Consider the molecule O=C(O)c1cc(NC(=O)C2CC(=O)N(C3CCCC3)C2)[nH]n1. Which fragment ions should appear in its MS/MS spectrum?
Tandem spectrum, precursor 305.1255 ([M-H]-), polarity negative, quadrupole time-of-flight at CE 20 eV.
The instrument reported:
Weak [0-5%]: 65.014,219.114. Medium [5-30%]: 195.113. Strong [30-100%]: 220.109,261.135,305.125.
